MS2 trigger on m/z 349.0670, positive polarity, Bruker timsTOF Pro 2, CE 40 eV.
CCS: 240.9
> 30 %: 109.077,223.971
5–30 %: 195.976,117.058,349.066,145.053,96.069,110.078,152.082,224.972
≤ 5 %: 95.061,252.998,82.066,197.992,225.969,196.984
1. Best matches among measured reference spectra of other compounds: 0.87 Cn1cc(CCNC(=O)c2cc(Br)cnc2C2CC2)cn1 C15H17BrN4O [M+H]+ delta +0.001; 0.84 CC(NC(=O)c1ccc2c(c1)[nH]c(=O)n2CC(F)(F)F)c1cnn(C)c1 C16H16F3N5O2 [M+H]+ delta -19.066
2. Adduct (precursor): [M+H]+
3. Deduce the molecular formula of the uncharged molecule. C15H17BrN4O
4. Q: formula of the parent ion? C15H18BrN4O+
5. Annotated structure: Cn1cncc1CCNC(=O)c1cc(Br)cnc1C1CC1
